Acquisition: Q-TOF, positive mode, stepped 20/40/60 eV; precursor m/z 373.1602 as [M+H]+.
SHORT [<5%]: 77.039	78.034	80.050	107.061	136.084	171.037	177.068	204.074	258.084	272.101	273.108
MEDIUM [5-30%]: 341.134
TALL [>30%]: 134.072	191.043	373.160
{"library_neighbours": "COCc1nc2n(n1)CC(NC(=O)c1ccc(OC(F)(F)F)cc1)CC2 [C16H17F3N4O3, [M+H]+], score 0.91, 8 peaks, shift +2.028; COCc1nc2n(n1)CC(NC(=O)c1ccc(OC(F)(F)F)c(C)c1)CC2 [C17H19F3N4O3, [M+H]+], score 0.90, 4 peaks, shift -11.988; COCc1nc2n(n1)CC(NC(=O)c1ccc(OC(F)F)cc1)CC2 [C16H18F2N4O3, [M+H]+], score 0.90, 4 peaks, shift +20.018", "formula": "C15H19F3N6O2", "precursor_ion": "C15H20F3N6O2+", "fragments": "341.134 C14H16F3N6O+, 191.043 C7H6F3N2O+", "neutral_losses": "CH4O (methanol) to 341.134", "groups": "amide, methoxy, pyrazole, trifluoromethyl", "smiles": "COCc1nc2n(n1)CC(NC(=O)c1cn(CC(F)(F)F)nc1C)CC2"}
